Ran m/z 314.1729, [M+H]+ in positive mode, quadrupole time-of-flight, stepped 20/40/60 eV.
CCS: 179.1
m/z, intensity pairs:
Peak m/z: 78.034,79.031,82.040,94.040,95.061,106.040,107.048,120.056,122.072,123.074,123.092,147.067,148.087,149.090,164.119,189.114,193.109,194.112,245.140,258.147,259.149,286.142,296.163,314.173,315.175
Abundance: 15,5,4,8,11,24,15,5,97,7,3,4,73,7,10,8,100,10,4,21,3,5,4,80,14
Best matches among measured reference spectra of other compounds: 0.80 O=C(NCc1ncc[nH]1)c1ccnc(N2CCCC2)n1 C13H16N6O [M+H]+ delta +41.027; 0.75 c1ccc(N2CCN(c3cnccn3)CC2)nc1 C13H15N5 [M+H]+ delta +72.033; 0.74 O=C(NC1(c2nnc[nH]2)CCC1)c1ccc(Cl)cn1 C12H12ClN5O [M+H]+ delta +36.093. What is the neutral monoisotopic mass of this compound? 313.1651. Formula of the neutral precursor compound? C15H19N7O. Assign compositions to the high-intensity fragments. 258.147 C12H16N7+, 193.109 C9H13N4O+, 148.087 C8H10N3+, 122.072 C6H8N3+, 106.040 C5H4N3+. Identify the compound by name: 2-(pyrrolidin-1-yl)-N-[1-(4H-1,2,4-triazol-3-yl)cyclobutyl]pyrimidine-4-carboxamide. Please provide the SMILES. O=C(NC1(c2nnc[nH]2)CCC1)c1ccnc(N2CCCC2)n1.
